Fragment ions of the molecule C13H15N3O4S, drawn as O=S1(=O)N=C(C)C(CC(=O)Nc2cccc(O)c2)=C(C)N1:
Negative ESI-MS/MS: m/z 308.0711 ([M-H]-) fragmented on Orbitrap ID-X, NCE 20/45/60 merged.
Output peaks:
63.962 5
67.018 3
68.050 5
77.965 6
94.029 3
108.045 19
134.024 7
159.023 3
171.023 8
173.038 5
199.018 15
308.071 100
